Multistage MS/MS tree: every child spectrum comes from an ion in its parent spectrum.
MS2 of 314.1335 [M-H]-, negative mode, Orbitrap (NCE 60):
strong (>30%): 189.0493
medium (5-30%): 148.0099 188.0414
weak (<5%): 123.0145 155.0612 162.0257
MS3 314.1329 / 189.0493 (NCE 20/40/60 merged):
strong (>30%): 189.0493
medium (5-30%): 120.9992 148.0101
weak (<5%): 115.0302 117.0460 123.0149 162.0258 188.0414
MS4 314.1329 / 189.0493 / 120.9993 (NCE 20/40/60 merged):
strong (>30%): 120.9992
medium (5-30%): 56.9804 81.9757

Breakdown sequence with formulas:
C17H20N3OS-, minus C7H11NO gives C10H9N2S-
Question: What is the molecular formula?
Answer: C17H21N3OS
Question: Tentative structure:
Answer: c12ccc(NC(=O)CCC3CCNC3)cc1sc(C1CC1)n2
